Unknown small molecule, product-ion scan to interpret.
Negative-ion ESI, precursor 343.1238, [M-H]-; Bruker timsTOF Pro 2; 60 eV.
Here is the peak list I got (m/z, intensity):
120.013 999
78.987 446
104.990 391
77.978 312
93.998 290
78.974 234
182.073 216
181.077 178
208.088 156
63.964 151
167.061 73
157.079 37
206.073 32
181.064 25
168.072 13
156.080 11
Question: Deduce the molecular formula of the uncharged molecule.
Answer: C17H20N4O2S
Question: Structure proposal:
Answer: Cc1cccc2c(N3CCC(NS(C)(=O)=O)CC3)c(C#N)cnc12
